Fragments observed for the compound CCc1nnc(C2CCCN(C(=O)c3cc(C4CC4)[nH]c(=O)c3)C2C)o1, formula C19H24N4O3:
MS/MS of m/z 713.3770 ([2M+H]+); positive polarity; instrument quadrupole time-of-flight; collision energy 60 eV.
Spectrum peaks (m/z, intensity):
107.049 0.026 (C7H7O+)
134.061 0.063 (C8H8NO+)
153.103 0.146 (C8H13N2O+)
162.055 0.266 (C9H8NO2+)
179.118 0.482 (C10H15N2O+)
232.109 0.071
241.133 0.024 (C15H17N2O+)
301.167 0.028 (C16H21N4O2+)
339.183 0.036 (C19H23N4O2+)
357.193 1.000 (C19H25N4O3+)
Ion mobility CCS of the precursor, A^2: 269.8
